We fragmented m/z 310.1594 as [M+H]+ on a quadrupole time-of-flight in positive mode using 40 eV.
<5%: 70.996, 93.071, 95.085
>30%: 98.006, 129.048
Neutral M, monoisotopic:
309.1511
Formula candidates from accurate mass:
C15H20F5N (+1.7 ppm), C15H23N3O2S (+3.3 ppm), C13H25FNO4P (+5.2 ppm), C10H21F2N7S (-8.4 ppm), C14H22F3NO3 (-9.9 ppm); 27 CHNOPSFCl formulas within 10 ppm
Give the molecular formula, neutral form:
C15H23N3O2S
What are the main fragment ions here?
129.048 C5H9N2S+; 98.006 C4H4NS+
Detected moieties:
urea, thiazole
SMILES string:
CN(Cc1cscn1)C(=O)NC1CCOC2(CCCC2)C1
